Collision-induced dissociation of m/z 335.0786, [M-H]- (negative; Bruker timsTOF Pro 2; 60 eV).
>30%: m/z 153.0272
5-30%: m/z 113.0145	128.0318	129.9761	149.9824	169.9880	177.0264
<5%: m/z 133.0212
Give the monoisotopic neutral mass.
336.0856
Formula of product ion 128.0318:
C6H4F2N-
Predicted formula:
C15H14F2N4OS
Substructures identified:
amide; aniline nitrogen; nitrile; benzene ring; thiazole; aryl fluoride
Putative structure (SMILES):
CC(CC#N)N(C)C(=O)c1csc(Nc2cc(F)cc(F)c2)n1
